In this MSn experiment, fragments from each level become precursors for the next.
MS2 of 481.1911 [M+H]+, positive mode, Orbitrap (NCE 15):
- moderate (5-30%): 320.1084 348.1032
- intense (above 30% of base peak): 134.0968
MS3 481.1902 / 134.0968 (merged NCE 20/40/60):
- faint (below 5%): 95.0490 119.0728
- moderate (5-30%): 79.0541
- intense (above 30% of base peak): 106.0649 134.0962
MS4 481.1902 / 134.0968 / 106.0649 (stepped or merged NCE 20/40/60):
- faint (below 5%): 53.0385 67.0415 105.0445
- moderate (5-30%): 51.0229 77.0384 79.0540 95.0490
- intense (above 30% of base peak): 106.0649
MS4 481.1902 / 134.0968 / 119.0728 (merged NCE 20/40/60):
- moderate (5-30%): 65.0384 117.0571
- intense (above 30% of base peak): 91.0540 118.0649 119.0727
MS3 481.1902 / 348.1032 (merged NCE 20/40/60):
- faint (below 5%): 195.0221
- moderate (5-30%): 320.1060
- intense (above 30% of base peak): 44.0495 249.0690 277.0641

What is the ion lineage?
C25H29N4O4S+, minus C16H17N3O4S gives C9H12N+, minus C2H4 gives C7H8N+
C25H29N4O4S+, minus C16H17N3O4S gives C9H12N+, minus CH3 gives C8H9N+
FORMULA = C25H28N4O4S
NAME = 1-(4-CYANOBENZENESULFONYL)-N-[1-OXO-1-(1,2,3,4-TETRAHYDROQUINOLIN-1-YL)PROPAN-2-YL]PIPERIDINE-4-CARBOXAMIDE
SMILES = CC(NC(=O)C1CCN(S(=O)(=O)c2ccc(C#N)cc2)CC1)C(=O)N1CCCc2ccccc21
